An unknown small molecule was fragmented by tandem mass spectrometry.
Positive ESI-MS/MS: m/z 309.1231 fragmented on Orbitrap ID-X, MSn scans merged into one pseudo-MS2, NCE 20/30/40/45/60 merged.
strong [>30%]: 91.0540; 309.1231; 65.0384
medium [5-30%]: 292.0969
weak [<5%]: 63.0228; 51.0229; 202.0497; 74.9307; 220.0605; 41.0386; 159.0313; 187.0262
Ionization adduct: [M+H]+. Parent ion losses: H3N (ammonia) to 292.0969. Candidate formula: C18H16N2O3. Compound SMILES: COc1cccc2cc(C(N)=O)c(=NCc3ccccc3)oc12.
